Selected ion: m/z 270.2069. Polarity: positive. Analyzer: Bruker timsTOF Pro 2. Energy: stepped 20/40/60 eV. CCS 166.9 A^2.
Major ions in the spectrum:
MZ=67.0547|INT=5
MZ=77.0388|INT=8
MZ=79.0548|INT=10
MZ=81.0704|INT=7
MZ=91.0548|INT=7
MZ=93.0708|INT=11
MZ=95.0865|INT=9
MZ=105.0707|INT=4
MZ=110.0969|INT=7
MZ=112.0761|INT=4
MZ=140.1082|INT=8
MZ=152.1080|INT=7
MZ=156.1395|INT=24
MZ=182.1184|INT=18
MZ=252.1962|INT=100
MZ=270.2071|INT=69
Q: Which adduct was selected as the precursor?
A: [M+H]+
Q: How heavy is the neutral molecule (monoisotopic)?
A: 269.1991
Q: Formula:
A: C15H27NO3
Q: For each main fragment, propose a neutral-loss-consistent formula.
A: 252.1962 C15H26NO2+, 182.1184 C10H16NO2+, 156.1395 C9H18NO+, 140.1082 C8H14NO+, 95.0865 C7H11+, 93.0708 C7H9+, 79.0548 C6H7+, 77.0388 C6H5+
Q: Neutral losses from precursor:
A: H2O (water) to 252.1962
Q: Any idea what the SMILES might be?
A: CC(C)C(O)CC(=O)N1CCC2(CCOCC2)CC1
